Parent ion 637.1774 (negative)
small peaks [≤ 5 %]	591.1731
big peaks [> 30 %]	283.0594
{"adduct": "[M+HCOO]-", "neutral_mass": "592.1792", "formula": "C28H32O14", "class": "Isoflavonoid O-glycosides", "smiles": "COc1ccc(-c2coc3cc(OC4OC(COC5OC(C)C(O)C(O)C5O)C(O)C(O)C4O)cc(O)c3c2=O)cc1", "instrument": "Orbitrap ID-X", "collision_energy": "NCE 15%"}
